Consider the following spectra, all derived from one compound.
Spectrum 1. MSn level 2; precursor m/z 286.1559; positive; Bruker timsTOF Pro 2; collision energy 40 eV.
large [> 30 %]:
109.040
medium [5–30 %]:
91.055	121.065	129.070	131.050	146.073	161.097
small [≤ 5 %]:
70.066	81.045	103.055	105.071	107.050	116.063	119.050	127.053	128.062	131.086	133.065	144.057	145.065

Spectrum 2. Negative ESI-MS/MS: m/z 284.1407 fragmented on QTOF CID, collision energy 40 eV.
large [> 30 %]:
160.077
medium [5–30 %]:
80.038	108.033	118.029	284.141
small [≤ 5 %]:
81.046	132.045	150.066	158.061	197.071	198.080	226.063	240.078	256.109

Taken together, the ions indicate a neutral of 285.1486 from 286.1559 as [M+H]+; 285.1480 from 284.1407 as [M-H]-.
1. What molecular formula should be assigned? C16H19N3O2
2. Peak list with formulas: from the [M+H]+ precursor, 161.097 C11H13O+; 146.073 C8H8N3+; 121.065 C8H9O+; 109.040 C5H5N2O+; 91.055 C7H7+
3. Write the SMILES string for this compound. COc1ccc(C2CCCN2C(=O)c2nc[nH]c2C)cc1
4. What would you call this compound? 4-[2-(4-methoxyphenyl)pyrrolidine-1-carbonyl]-5-methyl-1H-imidazole
